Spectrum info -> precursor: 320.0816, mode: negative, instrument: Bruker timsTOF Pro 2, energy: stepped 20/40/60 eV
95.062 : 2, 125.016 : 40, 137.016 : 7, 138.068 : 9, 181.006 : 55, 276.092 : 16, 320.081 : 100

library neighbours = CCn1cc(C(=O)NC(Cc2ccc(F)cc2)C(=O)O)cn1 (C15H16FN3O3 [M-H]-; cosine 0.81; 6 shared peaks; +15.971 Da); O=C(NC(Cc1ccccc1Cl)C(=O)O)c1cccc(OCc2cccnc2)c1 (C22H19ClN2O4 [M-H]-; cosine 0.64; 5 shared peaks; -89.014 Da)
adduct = [M-H]-
candidate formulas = C15H16ClN3O3 (+2.7 ppm), C8H18F2N3O6P (-3.9 ppm), C10H22ClFNO5P (-6.0 ppm); 68 CHNOPSFCl formulas within 10 ppm
formula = C15H16ClN3O3
fragments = 276.092 C14H15ClN3O-; 181.006 C9H6ClO2-; 125.016 C7H6Cl-
neutral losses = CO2 (carbon dioxide) to 276.092
rdbe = 9
smiles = Cc1cc(C(=O)NC(Cc2cccc(Cl)c2)C(=O)O)nn1C
